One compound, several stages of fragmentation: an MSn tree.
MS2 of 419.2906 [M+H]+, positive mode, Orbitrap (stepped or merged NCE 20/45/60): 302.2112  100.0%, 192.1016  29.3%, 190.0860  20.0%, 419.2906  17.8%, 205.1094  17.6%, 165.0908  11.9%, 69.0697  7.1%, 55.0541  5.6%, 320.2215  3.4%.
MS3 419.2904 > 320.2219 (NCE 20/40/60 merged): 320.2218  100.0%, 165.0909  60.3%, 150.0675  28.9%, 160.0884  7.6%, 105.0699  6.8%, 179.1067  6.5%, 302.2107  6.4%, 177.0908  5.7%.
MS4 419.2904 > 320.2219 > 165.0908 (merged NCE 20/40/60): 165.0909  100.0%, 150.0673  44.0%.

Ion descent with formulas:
C24H39N2O4+ -(C5H9NO)-> C19H30NO3+ -(C9H17NO)-> C10H13O2+
FORMULA: C24H38N2O4
NAME: Valbenazine
SMILES: COc1cc2c(cc1OC)C1CC(OC(=O)C(N)C(C)C)C(CC(C)C)CN1CC2
